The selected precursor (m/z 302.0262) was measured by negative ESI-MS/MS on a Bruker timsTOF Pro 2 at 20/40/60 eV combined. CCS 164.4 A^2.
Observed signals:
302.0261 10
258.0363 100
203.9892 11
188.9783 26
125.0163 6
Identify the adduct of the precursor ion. [M-H]-. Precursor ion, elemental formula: C12H13ClNO4S-. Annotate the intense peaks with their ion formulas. 258.0363 C11H13ClNO2S-; 203.9892 C7H7ClNO2S-; 188.9783 C7H6ClO2S-. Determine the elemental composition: C12H14ClNO4S. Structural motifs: carboxylic acid; sulfonamide; benzene ring; pyrrolidine; aryl chloride. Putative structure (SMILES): Cc1ccc(Cl)cc1S(=O)(=O)N1CCC(C(=O)O)C1.
